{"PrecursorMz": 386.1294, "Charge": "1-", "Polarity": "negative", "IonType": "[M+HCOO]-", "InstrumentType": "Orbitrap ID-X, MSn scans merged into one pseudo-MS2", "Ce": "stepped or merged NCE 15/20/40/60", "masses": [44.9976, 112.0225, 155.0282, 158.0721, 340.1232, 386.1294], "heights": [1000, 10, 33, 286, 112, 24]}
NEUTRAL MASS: 341.1310
FORMULA: C17H19N5OS
SMILES: Cc1cc(-c2cccnc2)nn1CCNC(=O)NCc1cccs1
